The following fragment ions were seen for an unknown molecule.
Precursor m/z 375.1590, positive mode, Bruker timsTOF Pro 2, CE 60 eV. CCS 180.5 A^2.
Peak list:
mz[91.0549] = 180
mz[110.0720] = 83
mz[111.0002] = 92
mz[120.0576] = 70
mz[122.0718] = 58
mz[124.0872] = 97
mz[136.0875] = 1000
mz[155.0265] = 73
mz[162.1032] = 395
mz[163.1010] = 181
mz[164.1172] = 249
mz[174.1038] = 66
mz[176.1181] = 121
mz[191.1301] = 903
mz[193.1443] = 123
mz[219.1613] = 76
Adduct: [M+H]+
Formula: C19H23ClN4O2
Groups: amide; benzene ring; piperidine; aryl chloride
Smiles: C(=O)(C(C)Oc1ccccc1Cl)N1CCCC(c2n[nH]c(C3CC3)n2)C1
